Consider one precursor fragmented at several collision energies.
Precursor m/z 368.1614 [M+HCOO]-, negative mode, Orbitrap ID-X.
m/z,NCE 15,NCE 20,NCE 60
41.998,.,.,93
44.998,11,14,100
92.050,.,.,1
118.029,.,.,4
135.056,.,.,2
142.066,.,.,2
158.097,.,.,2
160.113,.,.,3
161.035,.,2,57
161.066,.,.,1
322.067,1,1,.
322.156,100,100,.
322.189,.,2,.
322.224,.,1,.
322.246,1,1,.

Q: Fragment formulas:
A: 322.156 C19H20N3O2-; 161.035 C8H5N2O2-; 41.998 CNO-
Q: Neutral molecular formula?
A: C19H21N3O2
Q: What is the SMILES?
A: CC1(C)CN(C(=O)Nc2cccc(C(N)=O)c2)C1c1ccccc1
